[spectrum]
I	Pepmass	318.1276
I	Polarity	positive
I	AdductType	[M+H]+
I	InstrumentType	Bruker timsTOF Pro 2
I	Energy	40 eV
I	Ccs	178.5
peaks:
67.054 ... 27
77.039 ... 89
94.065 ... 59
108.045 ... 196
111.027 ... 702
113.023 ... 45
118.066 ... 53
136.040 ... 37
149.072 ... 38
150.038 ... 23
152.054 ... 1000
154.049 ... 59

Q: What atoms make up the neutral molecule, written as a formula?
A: C16H19N3O2S
Q: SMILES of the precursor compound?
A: Cc1cc(O)nc(C(=O)N(C)C2CCCc3nc(C)sc32)c1
